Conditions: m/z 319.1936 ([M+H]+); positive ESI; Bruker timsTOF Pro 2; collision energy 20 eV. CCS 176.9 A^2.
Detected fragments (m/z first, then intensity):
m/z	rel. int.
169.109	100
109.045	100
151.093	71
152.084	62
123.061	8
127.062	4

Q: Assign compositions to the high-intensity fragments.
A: 169.109 C7H13N4O+, 152.084 C7H10N3O+, 151.093 C10H12F+, 127.062 C4H7N4O+, 109.045 C7H6F+
Q: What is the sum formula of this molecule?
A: C17H23FN4O
Q: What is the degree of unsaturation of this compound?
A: 8
Q: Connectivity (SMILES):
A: Cc1c(C(=O)NC(c2ccccc2F)C(C)C)nnn1C(C)C
